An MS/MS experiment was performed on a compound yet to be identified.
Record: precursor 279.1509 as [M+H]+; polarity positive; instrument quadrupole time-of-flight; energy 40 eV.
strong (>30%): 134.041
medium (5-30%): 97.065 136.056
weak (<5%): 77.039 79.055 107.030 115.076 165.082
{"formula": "C15H19FN2O2", "smiles": "c1cc(CN(C)C2(CO)CCOCC2)cc(C#N)c1F"}
